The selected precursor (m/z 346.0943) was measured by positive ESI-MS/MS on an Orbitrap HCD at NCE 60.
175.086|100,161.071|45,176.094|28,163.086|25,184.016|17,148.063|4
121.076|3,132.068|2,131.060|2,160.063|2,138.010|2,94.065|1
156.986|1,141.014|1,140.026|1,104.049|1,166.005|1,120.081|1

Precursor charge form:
[M+H]+
Give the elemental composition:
C17H16ClN3O3
What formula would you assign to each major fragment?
175.086 C10H11N2O+, 163.086 C9H11N2O+, 161.071 C9H9N2O+
What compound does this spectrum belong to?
2-chloro-5-{[(1,3-dimethyl-2-oxo-2,3-dihydro-1H-benzimidazol-5-yl)methyl]amino}benzoic acid
Deduced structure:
Cn1c(=O)n(C)c2cc(CNc3ccc(Cl)c(C(=O)O)c3)ccc21
